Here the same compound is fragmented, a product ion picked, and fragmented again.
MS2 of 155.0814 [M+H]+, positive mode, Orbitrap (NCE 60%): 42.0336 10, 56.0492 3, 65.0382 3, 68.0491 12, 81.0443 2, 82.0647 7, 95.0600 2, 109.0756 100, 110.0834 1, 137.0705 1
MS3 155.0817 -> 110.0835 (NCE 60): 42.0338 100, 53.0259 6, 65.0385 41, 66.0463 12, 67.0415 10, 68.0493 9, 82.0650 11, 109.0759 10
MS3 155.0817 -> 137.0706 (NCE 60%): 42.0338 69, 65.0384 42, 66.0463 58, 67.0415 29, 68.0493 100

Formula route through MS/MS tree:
C7H11N2O2+ -(CHO2)-> C6H10N2+
C7H11N2O2+ -(H2O)-> C7H9N2O+
What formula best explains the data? C7H10N2O2
Putative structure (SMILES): Cc1cc(CC(=O)O)n(C)n1
